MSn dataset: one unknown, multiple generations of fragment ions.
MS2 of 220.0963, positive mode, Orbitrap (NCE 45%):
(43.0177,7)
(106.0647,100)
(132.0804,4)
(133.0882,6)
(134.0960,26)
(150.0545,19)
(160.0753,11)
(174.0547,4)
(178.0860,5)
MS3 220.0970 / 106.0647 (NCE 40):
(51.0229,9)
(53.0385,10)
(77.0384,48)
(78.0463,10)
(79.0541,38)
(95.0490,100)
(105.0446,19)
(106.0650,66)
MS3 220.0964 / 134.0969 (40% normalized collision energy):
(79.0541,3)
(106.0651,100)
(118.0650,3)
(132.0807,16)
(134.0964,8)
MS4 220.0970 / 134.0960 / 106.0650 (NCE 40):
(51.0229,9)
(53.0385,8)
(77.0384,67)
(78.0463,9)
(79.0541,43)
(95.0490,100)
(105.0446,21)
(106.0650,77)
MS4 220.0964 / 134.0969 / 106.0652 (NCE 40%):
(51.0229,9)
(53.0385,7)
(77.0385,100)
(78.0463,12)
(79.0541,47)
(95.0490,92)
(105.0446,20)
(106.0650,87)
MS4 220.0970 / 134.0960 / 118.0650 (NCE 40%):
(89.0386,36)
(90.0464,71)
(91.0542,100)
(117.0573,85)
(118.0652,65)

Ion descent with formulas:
C12H14NO3+, minus C5H6O3 gives C7H8N+
C12H14NO3+, minus C3H2O3 gives C9H12N+, minus C2H4 gives C7H8N+
C12H14NO3+, minus C3H2O3 gives C9H12N+, minus C2H4 gives C7H8N+
C12H14NO3+, minus C3H2O3 gives C9H12N+, minus CH4 gives C8H8N+
What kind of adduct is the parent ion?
[M+H]+
Formula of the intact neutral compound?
C12H13NO3
Suggested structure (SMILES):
CC(=O)N1CCCc2cc(C(=O)O)ccc21
